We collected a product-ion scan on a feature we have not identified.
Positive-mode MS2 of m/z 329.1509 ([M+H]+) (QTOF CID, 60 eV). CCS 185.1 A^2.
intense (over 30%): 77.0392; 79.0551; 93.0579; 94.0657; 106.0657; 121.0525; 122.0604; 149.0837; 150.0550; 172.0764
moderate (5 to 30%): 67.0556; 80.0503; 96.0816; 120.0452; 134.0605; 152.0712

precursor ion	C18H21N2O4+
fragments	122.0604 C7H8NO+; 94.0657 C6H8N+; 77.0392 C6H5+
diagnostic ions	77.0392 = phenyl
formula	C18H20N2O4
smiles	O=C(Nc1ccc2c(c1)CCCO2)c1coc(C2CCOCC2)n1
